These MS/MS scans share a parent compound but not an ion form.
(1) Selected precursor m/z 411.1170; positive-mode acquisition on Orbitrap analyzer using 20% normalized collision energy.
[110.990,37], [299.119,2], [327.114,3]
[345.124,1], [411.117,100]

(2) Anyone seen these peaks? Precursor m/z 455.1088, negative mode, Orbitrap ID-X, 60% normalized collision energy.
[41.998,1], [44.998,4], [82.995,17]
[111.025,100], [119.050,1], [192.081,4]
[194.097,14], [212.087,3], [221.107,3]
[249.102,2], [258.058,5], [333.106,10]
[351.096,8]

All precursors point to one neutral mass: 410.1097 from 411.1170 as [M+H]+; 410.1106 from 455.1088 as [M+HCOO]-.
1. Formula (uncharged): C22H19FN2O3S
2. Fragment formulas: from the [M+HCOO]- precursor, 333.106 C20H17N2OS-; 194.097 C14H12N-; 192.081 C14H10N-; 111.025 C9H3-; 82.995 C4H3S-
3. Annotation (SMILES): c1ccsc1C(=O)N1CCc2ccc(NC(=O)COc3ccccc3F)cc2C1
